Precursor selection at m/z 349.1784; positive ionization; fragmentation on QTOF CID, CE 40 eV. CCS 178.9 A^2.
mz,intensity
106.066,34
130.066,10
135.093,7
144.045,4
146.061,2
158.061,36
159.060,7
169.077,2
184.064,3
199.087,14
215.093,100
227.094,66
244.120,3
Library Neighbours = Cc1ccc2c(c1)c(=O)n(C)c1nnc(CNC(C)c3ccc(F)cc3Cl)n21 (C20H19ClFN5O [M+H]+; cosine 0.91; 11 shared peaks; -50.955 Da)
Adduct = [M+H]+
Formula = C19H20N6O
Fragments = 227.094 C12H11N4O+, 215.093 C11H11N4O+, 106.066 C7H8N+
Smiles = Cc1ccc2c(c1)c(=O)n(C)c1nnc(CNC(C)c3cccnc3)n21
